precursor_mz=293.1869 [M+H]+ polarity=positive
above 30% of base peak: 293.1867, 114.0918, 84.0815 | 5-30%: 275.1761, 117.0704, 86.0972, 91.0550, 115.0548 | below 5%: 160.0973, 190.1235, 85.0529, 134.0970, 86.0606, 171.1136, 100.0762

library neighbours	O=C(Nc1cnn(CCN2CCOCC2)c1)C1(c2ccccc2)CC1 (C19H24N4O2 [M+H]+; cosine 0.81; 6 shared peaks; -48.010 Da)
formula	C16H24N2O3
neutral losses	H2O (water) to 275.1761
smiles	CCN1CCOC(C(=O)NCC(O)Cc2ccccc2)C1
instrument	Bruker timsTOF Pro 2
collision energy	20/40/60 eV combined
ccs	176.1
